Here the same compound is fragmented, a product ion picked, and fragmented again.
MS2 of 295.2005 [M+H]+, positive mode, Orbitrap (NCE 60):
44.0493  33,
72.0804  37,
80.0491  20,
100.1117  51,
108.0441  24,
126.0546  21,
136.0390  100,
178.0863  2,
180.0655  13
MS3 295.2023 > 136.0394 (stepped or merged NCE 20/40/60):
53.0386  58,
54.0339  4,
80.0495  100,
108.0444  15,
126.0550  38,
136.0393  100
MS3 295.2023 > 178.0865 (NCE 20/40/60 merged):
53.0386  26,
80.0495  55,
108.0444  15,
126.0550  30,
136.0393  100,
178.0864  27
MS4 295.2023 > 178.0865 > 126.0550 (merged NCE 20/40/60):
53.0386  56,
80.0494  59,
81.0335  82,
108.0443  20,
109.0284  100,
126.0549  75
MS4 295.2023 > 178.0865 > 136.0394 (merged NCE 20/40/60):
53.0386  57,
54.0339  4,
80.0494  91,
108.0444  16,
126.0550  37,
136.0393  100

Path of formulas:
C16H27N2O3+ -(C9H21NO)-> C7H6NO2+
C16H27N2O3+ -(C6H15NO)-> C10H12NO2+ -(C4H4)-> C6H8NO2+
C16H27N2O3+ -(C6H15NO)-> C10H12NO2+ -(C3H6)-> C7H6NO2+
{"formula": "C16H26N2O3", "class": "Benzoic acids and derivatives", "smiles": "CCCOc1ccc(C(=O)OCCN(CC)CC)cc1N", "name": "proparacaine"}
